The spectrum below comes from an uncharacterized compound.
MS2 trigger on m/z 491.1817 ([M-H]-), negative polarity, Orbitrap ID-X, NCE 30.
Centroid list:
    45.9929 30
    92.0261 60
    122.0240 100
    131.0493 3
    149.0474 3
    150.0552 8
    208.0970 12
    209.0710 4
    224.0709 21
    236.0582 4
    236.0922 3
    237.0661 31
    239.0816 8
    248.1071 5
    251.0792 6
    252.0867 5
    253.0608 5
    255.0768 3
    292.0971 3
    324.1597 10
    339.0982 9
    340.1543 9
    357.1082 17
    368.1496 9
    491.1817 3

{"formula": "C27H28N2O7", "name": "cilnidipine", "smiles": "COCCOC(=O)C1=C(C)NC(C)=C(C(=O)OCC=Cc2ccccc2)C1c1cccc([N+](=O)[O-])c1"}
